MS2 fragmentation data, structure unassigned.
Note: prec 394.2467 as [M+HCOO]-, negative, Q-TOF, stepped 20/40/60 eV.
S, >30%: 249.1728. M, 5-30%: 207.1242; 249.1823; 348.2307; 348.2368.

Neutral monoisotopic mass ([M+HCOO]-): 394.2467 - 44.9982 = 349.2485 Da
Formula: C18H31N5O2, +2.1 ppm, RDBE 6 (one of 12 candidates at 10 ppm).
Explaining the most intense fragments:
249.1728 C13H21N4O-, loss of C6H11NO3
207.1242 C10H15N4O-, loss of C9H17NO3
Fragment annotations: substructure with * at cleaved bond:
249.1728 *N1CCCC(C(=O)NCc2ccn(C(C)C)n2)C1
207.1242 *N1CCCC(C(=O)NCc2ccn(*)n2)C1
The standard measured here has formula C18H31N5O2 and structure CC(C)CNC(=O)N1CCCC(C(=O)NCc2ccn(C(C)C)n2)C1.
